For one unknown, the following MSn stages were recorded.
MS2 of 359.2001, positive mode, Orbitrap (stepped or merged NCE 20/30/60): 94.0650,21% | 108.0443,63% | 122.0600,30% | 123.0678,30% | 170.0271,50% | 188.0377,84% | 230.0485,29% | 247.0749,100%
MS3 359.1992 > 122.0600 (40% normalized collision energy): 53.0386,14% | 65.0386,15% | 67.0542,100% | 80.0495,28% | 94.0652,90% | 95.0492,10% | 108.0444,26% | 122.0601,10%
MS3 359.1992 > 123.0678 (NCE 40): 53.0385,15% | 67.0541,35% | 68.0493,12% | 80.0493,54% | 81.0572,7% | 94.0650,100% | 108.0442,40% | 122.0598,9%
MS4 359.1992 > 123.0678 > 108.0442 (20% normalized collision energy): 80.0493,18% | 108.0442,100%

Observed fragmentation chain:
C17H31N2O4S+ -(C10H23NO3S)-> C7H8NO+
C17H31N2O4S+ -(C10H22NO3S)-> C7H9NO+ -(CH3)-> C6H6NO+
1. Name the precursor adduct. [M+H]+
2. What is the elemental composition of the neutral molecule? C17H30N2O4S
3. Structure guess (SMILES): CC(=O)N1CC2(C1)C(C(=O)NC(C)(C)CC(C)(C)C)CCS2(=O)=O
